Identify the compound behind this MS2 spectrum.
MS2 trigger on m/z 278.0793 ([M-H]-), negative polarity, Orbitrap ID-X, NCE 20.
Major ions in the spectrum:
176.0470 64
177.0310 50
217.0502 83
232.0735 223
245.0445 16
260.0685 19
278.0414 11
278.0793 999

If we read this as [M-H]-, the neutral should be 278.0793 + 1.0073 = 279.0866 Da.
Of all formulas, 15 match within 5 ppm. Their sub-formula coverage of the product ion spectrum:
C9H14FN3O6 -0.3 ppm, 71%
C7H16F3N3O3S +0.5 ppm, 71%
C11H19FNO2PS +2.7 ppm, 86%
C12H13N3O5 +3.8 ppm, 100%
C10H15F2N3O2S +4.6 ppm, 86%
The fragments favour C12H13N3O5 (+3.8 ppm; RDBE 8).
Annotated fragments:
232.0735 C11H10N3O3-, loss of formic acid (or H2O + CO) (CH2O2)
176.0470 C8H6N3O2-, loss of C4H6O3
Bond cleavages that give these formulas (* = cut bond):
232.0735 *C(C)(O)CNC(=O)c1cnc2onc(C)c2c1
176.0470 *NC(=O)c1cnc2onc(C)c2c1
Conclusion: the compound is Cc1noc2ncc(C(=O)NCC(C)(O)C(=O)O)cc12, formula C12H13N3O5.
